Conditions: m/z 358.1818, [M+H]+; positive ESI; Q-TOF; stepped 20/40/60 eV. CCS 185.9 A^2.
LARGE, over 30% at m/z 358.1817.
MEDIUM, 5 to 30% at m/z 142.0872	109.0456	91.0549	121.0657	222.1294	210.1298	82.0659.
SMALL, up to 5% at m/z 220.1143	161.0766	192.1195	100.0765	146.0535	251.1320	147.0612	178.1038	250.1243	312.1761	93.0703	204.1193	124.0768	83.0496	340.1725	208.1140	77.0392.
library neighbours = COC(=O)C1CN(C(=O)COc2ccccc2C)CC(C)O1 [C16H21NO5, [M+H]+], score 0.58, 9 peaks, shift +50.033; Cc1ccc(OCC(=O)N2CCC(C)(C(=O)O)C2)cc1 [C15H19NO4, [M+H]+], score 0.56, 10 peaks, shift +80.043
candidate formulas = C16H27F4NOS (-1.2 ppm), C15H32ClNO4S (+1.3 ppm), C21H24FNO3 (+1.4 ppm), C16H25ClFN5O (+3.8 ppm), C13H23N7O5 (-4.3 ppm); 51 CHNOPSFCl formulas within 10 ppm
formula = C21H24FNO3
fragments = 222.1294 C13H17FNO+, 142.0872 C7H12NO2+, 109.0456 C7H6F+
smiles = C(Oc1cccc(C)c1)C(=O)N1CCC(CO)(Cc2ccc(F)cc2)C1
name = 1-{3-[(4-fluorophenyl)methyl]-3-(hydroxymethyl)pyrrolidin-1-yl}-2-(3-methylphenoxy)ethan-1-one
